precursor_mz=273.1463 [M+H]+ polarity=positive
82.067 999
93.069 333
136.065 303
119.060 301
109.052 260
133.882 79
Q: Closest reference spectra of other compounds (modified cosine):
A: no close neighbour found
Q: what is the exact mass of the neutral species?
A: 272.1386
Q: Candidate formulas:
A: C13H16N6O (+1.7 ppm), C12H21ClN4O (-5.0 ppm), C15H22F2S (-7.4 ppm), C15H25ClS (+9.1 ppm); 19 CHNOPSFCl formulas within 10 ppm
Q: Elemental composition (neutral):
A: C13H16N6O
Q: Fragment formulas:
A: 136.065 C7H8N2O+, 119.060 C7H7N2+, 93.069 C7H9+, 82.067 C5H8N+
Q: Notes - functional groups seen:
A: lactam
Q: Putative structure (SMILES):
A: O=C1CCC(Nc2nccn3cnnc23)C2(CCC2)N1
Q: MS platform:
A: Bruker timsTOF Pro 2
Q: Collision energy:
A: 40 eV
Q: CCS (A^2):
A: 181.5
